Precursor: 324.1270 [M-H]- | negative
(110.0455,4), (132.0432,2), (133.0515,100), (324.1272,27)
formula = C17H16FN5O
precursor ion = C17H15FN5O-
fragments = 133.0515 C6H5N4-
rdbe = 12
smiles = O=C(Nc1nc2cnccc2[nH]1)C1CCN(c2ccccc2F)C1
instrument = Bruker timsTOF Pro 2
collision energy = 20/40/60 eV combined
ccs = 180.2
